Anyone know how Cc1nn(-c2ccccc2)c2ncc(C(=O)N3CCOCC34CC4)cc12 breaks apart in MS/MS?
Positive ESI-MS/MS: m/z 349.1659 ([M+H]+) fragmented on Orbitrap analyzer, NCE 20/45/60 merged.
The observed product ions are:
LOW ABUNDANCE (below 5%) at m/z 321.1350 [C18H17N4O2+]	219.0917	193.0770.
LESS ABUNDANT (5-30%) at m/z 264.1133 [C16H14N3O+]	263.0930 [C15H11N4O+]	260.1184	210.1028 [C13H12N3+]	209.0950	208.0871 [C13H10N3+]	193.0630 [C12H7N3+]	185.0710	181.0760	169.0761	167.0603	140.0494	98.0599 [C5H8NO+]	70.0650 [C4H8N+].
ABUNDANT (above 30% of base peak) at m/z 349.1658 [C20H21N4O2+]	238.0977 [C14H12N3O+]	236.0821 [C14H10N3O+].
